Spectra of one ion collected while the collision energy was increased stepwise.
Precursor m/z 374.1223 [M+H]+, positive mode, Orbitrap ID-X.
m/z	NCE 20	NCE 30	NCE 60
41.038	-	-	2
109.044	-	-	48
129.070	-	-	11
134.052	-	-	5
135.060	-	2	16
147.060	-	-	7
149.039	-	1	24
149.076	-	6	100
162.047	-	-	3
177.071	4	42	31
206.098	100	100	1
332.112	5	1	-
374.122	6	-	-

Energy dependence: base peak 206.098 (C12H13FNO+) at low CE -> 149.076 (C10H10F+) at high CE.
Q: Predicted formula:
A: C20H20FNO3S
Q: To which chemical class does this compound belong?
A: Organoheterocyclic compounds > Thienopyridines
Q: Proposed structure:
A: c1cccc(C(C(=O)C2CC2)N2CCc3sc(OC(C)=O)cc3C2)c1F
Q: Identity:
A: Prasugrel
